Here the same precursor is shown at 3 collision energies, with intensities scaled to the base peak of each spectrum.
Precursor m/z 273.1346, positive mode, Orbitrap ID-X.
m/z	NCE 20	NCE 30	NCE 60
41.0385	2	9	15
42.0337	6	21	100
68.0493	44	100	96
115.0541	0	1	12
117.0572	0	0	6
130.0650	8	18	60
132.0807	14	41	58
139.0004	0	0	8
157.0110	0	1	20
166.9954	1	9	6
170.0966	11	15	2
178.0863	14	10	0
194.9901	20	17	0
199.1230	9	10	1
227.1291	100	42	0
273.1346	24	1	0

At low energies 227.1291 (C13H15N4+) dominates the spectrum; 42.0337 (C2H4N+) does so at high energies.
Question: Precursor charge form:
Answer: [M+H]+
Question: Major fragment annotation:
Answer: 227.1291 C13H15N4+; 178.0863 C10H12NO2+; 132.0807 C9H10N+; 130.0650 C9H8N+; 115.0541 C9H7+; 68.0493 C4H6N+; 42.0337 C2H4N+
Question: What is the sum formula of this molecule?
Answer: C14H16N4O2
Question: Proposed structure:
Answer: Cn1cc(CN2Cc3ccccc3CC2C(=O)O)nn1
